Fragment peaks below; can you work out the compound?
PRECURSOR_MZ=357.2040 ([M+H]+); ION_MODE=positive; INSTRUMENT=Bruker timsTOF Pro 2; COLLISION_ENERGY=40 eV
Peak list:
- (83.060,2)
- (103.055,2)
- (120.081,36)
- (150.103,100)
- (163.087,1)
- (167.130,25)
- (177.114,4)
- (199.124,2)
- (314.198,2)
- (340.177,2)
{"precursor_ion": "C18H25N6O2+", "formula": "C18H24N6O2", "rdbe": "10", "smiles": "CCc1nc2n(n1)CCCC2NC(=O)C(Cc1ccccc1)NC(N)=O"}
